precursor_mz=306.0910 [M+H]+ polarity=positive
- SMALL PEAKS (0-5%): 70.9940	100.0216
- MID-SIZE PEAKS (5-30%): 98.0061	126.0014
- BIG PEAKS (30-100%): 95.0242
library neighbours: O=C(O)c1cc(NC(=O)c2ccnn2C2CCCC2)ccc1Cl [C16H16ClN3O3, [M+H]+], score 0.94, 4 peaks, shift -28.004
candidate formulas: C14H15N3O3S (+1.0 ppm), C17H11F4N (+3.2 ppm), C10H17ClN5O2P (+9.5 ppm); 53 CHNOPSFCl formulas within 10 ppm
formula: C14H15N3O3S
precursor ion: C14H16N3O3S+
fragments: 126.0014 C5H4NOS+, 98.0061 C4H4NS+, 95.0242 C4H3N2O+
rdbe: 9
smiles: O=C(O)c1csc(NC(=O)c2ccnn2CC2CCC2)c1
name: 5-[1-(cyclobutylmethyl)-1H-pyrazole-5-amido]thiophene-3-carboxylic acid
instrument: Bruker timsTOF Pro 2
collision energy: 60 eV
ccs: 175.4
